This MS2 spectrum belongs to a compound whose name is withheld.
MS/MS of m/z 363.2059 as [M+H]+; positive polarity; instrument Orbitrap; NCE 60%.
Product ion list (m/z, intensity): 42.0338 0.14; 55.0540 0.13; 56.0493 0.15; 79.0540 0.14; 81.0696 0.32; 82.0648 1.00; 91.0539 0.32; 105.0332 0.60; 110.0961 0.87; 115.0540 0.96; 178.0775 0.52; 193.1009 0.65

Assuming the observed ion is [M+H]+, M is 363.2059 - 1.0073 = 362.1986 Da.
Candidate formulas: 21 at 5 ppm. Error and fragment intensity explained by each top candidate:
C16H23FN8O +2.0 ppm, 100%
C23H26N2O2 -2.2 ppm, 100%
C16H26N8S -4.1 ppm, 90%
C21H25F3N2 +4.5 ppm, 90%
Tie-break: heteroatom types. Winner C23H26N2O2 (-2.2 ppm, RDBE 12); runner-up C16H23FN8O needs more element kinds.
Main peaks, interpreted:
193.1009 C15H13+, loss of C8H14N2O2
178.0775 C14H10+, loss of C9H17N2O2
115.0540 C9H7+, loss of C14H20N2O2
110.0961 C7H12N+, loss of C16H15NO2
91.0539 C7H7+, loss of C16H20N2O2; benzyl/tropylium
82.0648 C5H8N+, loss of C18H19NO2
81.0696 C6H9+, loss of C17H18N2O2
56.0493 C3H6N+, loss of C20H21NO2
42.0338 C2H4N+, loss of C21H23NO2
Assign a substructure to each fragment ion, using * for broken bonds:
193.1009 *CCc1ccccc1C(*)c1ccccc1
178.0775 *Cc1ccccc1C(*)c1ccccc1
110.0961 *C1CN2CCC1CC2
82.0648 *C1CCN(*)CC1
Compound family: Tetrahydroisoquinolines / 1-phenyltetrahydroisoquinolines
Final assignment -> Solifenacin, C23H26N2O2, c1(C2c3ccccc3CCN2C(=O)OC2CN3CCC2CC3)ccccc1
